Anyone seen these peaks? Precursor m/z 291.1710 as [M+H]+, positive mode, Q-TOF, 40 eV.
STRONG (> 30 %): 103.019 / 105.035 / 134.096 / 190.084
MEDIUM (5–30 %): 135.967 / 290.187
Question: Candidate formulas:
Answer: C13H23FN2O4 (-1.6 ppm), C16H22N2O3 (+2.3 ppm), C11H23ClN6O (+5.3 ppm), C10H23N6O2P (+5.9 ppm), C14H19FN6 (-6.2 ppm); 14 CHNOPSFCl formulas within 10 ppm
Question: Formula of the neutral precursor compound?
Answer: C16H22N2O3
Question: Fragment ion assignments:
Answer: 134.096 C9H12N+, 105.035 C7H5O+, 103.019 C7H3O+
Question: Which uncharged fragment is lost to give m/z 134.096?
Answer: C7H11NO3
Question: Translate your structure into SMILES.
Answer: CC(C)NC(=O)c1ccc(C(=O)N2CCCC2CO)cc1
